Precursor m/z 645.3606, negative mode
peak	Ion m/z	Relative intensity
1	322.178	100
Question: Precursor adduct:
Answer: [2M-H]-
Question: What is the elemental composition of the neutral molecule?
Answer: C16H25N3O4
Question: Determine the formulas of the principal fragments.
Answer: 322.178 C16H24N3O4-
Question: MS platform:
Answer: Bruker timsTOF Pro 2
Question: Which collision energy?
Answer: 20 eV
Question: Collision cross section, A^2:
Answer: 254.3
